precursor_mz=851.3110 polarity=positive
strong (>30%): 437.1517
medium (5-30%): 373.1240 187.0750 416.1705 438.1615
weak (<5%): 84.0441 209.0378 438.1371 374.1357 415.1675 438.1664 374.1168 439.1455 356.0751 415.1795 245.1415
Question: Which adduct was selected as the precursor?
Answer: [2M+Na]+
Question: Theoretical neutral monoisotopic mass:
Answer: 414.1613
Question: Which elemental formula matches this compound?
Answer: C22H26N2O4S
Question: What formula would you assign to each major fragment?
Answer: 209.0378 C9H9N2O2S+, 84.0441 C4H6NO+
Question: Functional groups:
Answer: amide; sulfonamide; benzene ring
Question: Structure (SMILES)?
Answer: CC(C)c1ccc2c(c1)C1(CCO2)CC1C(=O)NCc1cccc(S(N)(=O)=O)c1
Question: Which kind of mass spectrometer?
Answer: Bruker timsTOF Pro 2
Question: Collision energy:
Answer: 60 eV
Question: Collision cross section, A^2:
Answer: 277.7
